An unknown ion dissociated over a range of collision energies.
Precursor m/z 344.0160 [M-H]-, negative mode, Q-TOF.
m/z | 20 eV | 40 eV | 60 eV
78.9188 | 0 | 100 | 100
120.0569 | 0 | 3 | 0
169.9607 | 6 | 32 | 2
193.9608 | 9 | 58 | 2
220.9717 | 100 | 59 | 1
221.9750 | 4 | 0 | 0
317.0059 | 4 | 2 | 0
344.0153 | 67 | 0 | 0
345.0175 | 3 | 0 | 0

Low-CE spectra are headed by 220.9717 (C9H6BrN2-); high-CE spectra are headed by 78.9188 (Br-).
1. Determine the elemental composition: C14H12BrN5O
2. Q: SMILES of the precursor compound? Cn1cc(NC(=O)c2cnn(-c3ccc(Br)cc3)c2)cn1
